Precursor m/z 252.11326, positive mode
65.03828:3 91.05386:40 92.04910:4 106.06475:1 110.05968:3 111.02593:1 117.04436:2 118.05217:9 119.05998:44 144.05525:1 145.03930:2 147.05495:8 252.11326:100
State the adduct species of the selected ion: [M+H]+
Which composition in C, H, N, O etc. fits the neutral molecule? C15H13N3O
Q: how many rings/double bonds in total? 11
Canonical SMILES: O=C(NCc1ccccc1)c1c[nH]c2ncccc12
Instrument: Orbitrap ID-X
Which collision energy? NCE 15/20/45/60 merged
